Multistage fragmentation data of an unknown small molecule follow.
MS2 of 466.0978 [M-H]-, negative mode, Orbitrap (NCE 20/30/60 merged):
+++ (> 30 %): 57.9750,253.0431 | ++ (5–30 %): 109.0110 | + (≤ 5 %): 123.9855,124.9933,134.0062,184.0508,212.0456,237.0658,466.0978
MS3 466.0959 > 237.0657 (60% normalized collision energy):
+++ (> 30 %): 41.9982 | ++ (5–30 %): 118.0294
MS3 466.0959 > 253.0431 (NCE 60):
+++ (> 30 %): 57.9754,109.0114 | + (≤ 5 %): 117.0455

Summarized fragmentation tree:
C25H16N5O3S- -(C11H7N3O2)-> C14H9N2OS-
Formula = C25H17N5O3S
Smiles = c1(Sc2ccc(C=NNC(=O)c3ccncc3)o2)nc2ccccc2c(=O)n1-c1ccccc1
